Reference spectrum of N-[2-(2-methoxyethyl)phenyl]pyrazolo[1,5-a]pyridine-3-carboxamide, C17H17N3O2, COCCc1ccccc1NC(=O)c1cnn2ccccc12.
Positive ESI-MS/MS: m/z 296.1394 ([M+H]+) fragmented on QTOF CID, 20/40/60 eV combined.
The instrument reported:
145.041 100 C8H5N2O+
117.046 10 C7H5N2+
90.035 8 C6H4N+
